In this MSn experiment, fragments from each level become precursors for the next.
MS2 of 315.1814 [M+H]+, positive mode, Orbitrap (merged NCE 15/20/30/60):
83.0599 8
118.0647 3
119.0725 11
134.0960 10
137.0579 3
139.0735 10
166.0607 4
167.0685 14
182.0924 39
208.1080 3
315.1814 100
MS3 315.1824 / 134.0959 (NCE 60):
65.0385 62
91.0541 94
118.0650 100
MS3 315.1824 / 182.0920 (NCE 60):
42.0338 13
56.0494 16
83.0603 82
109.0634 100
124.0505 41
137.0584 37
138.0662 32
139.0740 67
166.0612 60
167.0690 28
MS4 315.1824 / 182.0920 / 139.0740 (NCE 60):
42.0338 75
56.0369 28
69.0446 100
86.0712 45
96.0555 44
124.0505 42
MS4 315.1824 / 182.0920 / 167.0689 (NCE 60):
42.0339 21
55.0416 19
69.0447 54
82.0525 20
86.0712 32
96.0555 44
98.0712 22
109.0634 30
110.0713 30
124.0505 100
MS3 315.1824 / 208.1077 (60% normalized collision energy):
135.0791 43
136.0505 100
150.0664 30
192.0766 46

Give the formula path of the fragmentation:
C17H23N4O2+, minus C8H11N3O2 gives C9H12N+
C17H23N4O2+, minus C9H11N gives C8H12N3O2+, minus C2H3O gives C6H9N3O+
C17H23N4O2+, minus C9H11N gives C8H12N3O2+, minus CH3 gives C7H9N3O2+
C17H23N4O2+, minus C7H9N gives C10H14N3O2+
Question: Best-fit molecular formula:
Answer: C17H22N4O2
Question: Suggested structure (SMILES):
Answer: N1(c2cccc(C)c2)CCN(c2nc(OC)cc(OC)n2)CC1
